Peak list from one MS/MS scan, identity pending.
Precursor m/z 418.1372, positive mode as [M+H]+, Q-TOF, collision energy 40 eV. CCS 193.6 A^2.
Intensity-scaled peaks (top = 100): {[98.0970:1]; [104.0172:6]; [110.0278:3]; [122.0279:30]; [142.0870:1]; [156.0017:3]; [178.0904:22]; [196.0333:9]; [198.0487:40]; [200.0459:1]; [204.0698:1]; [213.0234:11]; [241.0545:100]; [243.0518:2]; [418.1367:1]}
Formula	C18H25ClFN3O3S
Groups	sulfone, aniline nitrogen, urea, benzene ring, pyrrolidine, aryl fluoride, aryl chloride
Smiles	CC1(C)CCN(C(=O)NC2CCN(c3ccc(Cl)c(F)c3)C2)CCS1(=O)=O
Name	N-[1-(4-chloro-3-fluorophenyl)pyrrolidin-3-yl]-7,7-dimethyl-1,1-dioxo-1lambda6,4-thiazepane-4-carboxamide
